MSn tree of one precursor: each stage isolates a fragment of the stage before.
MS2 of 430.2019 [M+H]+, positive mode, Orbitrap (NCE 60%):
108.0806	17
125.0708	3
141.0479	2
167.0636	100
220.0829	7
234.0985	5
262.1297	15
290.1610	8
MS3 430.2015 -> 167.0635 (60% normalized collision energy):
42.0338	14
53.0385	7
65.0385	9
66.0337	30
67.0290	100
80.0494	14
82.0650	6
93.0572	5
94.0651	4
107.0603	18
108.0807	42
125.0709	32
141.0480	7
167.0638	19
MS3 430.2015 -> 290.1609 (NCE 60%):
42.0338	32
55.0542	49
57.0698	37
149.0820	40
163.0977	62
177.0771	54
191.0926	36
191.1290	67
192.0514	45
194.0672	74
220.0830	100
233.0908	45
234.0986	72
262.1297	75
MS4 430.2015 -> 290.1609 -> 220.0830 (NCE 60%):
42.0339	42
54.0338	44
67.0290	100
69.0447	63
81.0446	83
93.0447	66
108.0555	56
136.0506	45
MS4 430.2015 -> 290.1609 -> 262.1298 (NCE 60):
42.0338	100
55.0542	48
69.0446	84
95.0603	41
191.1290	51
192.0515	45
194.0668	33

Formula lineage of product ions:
C20H28N7O2S+ -(C12H17N5O2)-> C8H11N2S+
C20H28N7O2S+ -(C6H8N2S)-> C14H20N5O2+ -(C5H10)-> C9H10N5O2+
C20H28N7O2S+ -(C6H8N2S)-> C14H20N5O2+ -(C2H4)-> C12H16N5O2+
formula: C20H27N7O2S
smiles: Cc1cc(C)nc(SCCn2c(N3CCC(C)CC3)nc3c2c(=O)[nH]c(=O)n3C)n1
